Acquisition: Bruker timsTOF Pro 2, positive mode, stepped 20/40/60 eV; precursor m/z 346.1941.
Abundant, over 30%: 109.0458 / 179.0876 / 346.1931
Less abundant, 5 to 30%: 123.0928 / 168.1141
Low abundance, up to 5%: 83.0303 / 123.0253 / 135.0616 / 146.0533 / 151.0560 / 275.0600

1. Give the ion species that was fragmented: [M+H]+
2. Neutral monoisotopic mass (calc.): 345.1853
3. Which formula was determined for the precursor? C19H25FN3O2+
4. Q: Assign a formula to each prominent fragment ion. 179.0876 C11H12FO+; 109.0458 C7H6F+
5. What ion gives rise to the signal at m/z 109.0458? C7H6F+
6. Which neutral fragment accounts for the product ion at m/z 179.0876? C8H13N3O
7. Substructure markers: 109.0458 = fluorobenzyl
8. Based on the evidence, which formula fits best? C19H24FN3O2
9. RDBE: 9
10. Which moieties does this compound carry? amide, benzene ring, pyrazole, aryl fluoride
11. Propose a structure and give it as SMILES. Cc1cc(C)n(C(C)C(=O)NC(c2ccc(F)cc2)C2CCCO2)n1
